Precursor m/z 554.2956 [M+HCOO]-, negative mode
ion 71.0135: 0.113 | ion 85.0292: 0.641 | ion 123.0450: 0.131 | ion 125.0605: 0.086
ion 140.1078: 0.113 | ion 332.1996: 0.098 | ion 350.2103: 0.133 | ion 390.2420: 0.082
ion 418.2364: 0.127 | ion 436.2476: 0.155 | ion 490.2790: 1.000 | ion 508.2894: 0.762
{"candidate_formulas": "C21H41F6N5S (-2.5 ppm), C21H41F2N7O3S (+2.8 ppm), C29H40FN5S (-2.8 ppm), C27H43NO8 (-2.9 ppm), C20H43N7O6S (-4.2 ppm); 58 CHNOPSFCl formulas within 5 ppm", "formula": "C27H43NO8", "rdbe": "7", "class": "Steroids and steroid derivatives / Steroidal alkaloids", "smiles": "CC1CCC2N(C1)CC1C(C(O)C(O)C3(O)C1CC14OC5(O)C(O)CCC1(C)C5CC(O)C34)C2(C)O", "name": "Germine", "main_genus": "Veratrum", "instrument": "Orbitrap ID-X", "collision_energy": "merged NCE 15/20/60"}
